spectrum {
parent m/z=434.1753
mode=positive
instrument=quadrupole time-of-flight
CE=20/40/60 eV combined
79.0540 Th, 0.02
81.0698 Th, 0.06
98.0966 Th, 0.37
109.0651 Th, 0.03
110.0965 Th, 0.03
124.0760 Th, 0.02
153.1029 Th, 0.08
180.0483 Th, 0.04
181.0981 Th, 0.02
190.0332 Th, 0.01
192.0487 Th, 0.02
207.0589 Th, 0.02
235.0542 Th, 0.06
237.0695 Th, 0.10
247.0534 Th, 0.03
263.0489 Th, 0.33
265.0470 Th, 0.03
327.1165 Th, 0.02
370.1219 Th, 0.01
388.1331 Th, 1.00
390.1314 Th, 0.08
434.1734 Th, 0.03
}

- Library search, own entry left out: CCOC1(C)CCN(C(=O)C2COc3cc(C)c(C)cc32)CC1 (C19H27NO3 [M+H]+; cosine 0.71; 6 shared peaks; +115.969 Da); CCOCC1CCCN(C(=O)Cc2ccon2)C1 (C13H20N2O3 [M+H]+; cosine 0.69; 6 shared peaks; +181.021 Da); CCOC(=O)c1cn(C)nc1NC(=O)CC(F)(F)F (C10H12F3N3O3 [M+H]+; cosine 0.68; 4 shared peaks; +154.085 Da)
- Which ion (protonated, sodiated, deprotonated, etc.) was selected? [M+H]+
- Molecular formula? C21H27N3O5S
- Tentative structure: CCOC(=O)c1c(NC(=O)CN2C(=O)NC3(CCCCC3)C2=O)sc2c1CCCC2
